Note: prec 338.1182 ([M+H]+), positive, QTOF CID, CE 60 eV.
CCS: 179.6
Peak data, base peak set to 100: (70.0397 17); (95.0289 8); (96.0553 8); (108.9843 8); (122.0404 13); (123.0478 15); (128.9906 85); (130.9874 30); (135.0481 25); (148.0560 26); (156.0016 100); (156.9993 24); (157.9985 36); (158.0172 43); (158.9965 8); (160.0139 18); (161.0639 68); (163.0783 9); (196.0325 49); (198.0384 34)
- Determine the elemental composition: C15H17ClFN5O
- Report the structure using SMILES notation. CC(C(=O)NC1CCN(c2ccc(Cl)c(F)c2)C1)n1cncn1
